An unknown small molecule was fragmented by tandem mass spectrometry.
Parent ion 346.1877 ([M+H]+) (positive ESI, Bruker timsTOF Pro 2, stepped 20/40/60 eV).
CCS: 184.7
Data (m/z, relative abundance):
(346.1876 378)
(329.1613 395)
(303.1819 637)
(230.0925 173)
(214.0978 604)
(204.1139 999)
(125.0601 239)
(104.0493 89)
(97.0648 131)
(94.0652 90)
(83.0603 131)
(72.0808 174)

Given [M+H]+, one obtains M = 346.1877 - 1.0073 = 345.1804 Da.
With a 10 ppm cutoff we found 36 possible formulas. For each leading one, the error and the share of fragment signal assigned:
C17H23N5O3 +1.0 ppm, 100%
C10H29ClN7O2P -1.3 ppm, 77%
C11H24N9O2P +4.0 ppm, 100%
C17H23F4N3 -6.9 ppm, 76%
C15H22F3N5O +8.0 ppm, 77%
Tied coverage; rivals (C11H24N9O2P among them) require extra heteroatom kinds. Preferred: C17H23N5O3, +1.0 ppm, RDBE 9.
Peak-by-peak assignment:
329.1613 C17H21N4O3+, loss of ammonia (H3N)
303.1819 C16H23N4O2+, loss of isocyanic acid (CHNO)
230.0925 C12H12N3O2+, loss of C5H12N2O
214.0978 C12H12N3O+, loss of C5H12N2O2
204.1139 C11H14N3O+, loss of C6H10N2O2
83.0603 C4H7N2+, loss of C13H17N3O3
72.0808 C4H10N+, loss of C13H14N4O3; valine immonium
Explained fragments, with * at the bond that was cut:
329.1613 *C(=O)NC(C(=O)Nc1c(C)n(C)n(-c2ccccc2)c1=O)C(C)C
303.1819 *NC(C(=O)Nc1c(C)n(C)n(-c2ccccc2)c1=O)C(C)C
230.0925 *C(=O)Nc1c(C)n(C)n(-c2ccccc2)c1=O
204.1139 *Nc1c(C)n(C)n(-c2ccccc2)c1=O
Identified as (2S)-2-(carbamoylamino)-N-(1,5-dimethyl-3-oxo-2-phenyl-2,3-dihydro-1H-pyrazol-4-yl)-3-methylbutanamide (C17H23N5O3); SMILES: Cc1c(NC(=O)C(NC(N)=O)C(C)C)c(=O)n(-c2ccccc2)n1C
